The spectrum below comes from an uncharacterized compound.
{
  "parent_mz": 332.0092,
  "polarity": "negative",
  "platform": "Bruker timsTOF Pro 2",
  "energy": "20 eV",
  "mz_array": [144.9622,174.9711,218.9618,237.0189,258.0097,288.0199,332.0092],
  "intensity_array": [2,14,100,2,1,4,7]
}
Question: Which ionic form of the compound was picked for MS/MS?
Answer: [M-H]-
Question: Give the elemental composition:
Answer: C13H13Cl2NO5
Question: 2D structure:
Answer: COc1c(Cl)cc(C(=O)N2CCOCC2C(=O)O)cc1Cl
Question: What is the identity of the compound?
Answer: 4-(3,5-dichloro-4-methoxybenzoyl)morpholine-3-carboxylic acid
